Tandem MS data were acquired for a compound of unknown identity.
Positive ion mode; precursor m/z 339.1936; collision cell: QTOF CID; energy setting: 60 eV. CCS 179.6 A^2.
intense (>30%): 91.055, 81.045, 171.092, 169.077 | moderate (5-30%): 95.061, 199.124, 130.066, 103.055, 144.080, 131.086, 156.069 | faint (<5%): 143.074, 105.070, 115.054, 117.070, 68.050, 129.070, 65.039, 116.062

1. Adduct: [M+H]+
2. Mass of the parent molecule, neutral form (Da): 338.1855
3. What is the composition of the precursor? C18H23N6O+
4. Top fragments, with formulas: 199.124 C13H15N2+; 103.055 C8H7+; 95.061 C5H7N2+; 91.055 C7H7+; 81.045 C4H5N2+
5. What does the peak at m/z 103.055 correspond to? C8H7+
6. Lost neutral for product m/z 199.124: C5H8N4O
7. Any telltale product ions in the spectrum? 91.055 = benzyl/tropylium
8. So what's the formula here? C18H22N6O
9. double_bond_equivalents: 11
10. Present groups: urea, benzene ring, imidazole, pyrazole
11. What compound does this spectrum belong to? 1-{[1-(3-phenylpropyl)-1H-imidazol-2-yl]methyl}-3-[(1H-pyrazol-3-yl)methyl]urea
12. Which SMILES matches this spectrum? O=C(NCc1cc[nH]n1)NCc1nccn1CCCc1ccccc1
